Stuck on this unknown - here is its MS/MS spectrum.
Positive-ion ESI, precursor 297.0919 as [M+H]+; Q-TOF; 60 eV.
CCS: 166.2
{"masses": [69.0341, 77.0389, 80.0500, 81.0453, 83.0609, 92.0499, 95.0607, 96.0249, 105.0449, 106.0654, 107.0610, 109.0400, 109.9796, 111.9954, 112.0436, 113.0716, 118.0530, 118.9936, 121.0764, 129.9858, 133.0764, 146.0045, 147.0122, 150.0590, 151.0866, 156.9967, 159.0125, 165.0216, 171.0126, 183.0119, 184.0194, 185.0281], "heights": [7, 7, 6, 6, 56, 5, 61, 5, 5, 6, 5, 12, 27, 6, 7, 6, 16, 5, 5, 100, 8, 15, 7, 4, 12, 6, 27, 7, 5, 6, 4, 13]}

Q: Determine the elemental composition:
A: C13H14ClFN4O
Q: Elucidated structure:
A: Cn1nccc1C1OCCC1Nc1ncc(Cl)cc1F
